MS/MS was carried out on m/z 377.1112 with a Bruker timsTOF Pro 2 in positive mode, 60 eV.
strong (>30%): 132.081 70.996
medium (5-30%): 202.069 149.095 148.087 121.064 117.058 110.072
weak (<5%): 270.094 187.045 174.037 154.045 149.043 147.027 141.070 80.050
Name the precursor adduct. [M+H]+
Anyone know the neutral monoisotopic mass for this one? 376.1028
Write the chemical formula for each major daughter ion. 202.069 C12H12NS+, 174.037 C10H8NS+, 110.072 C5H8N3+
What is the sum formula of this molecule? C17H20N4O2S2
Structural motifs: sulfone, benzene ring, thiazole
Elucidated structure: c1cc(CC)ccc1-c1nc(CS(=O)(=O)c2nnc(C)n2CC)cs1
Exam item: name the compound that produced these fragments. 4-ethyl-3-{[2-(4-ethylphenyl)-1,3-thiazol-4-yl]methanesulfonyl}-5-methyl-4H-1,2,4-triazole
